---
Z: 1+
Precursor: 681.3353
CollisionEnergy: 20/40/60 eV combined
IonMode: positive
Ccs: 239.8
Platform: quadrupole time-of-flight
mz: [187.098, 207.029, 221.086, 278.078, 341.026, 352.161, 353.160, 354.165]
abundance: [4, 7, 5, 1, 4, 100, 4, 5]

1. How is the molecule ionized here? [2M+Na]+
2. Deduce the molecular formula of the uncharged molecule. C16H22F3N3O
3. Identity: 4-(2,2-difluoroethyl)-N-[(3-fluoro-4-methylphenyl)methyl]-1,4-diazepane-1-carboxamide
4. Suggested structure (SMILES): Cc1ccc(CNC(=O)N2CCCN(CC(F)F)CC2)cc1F
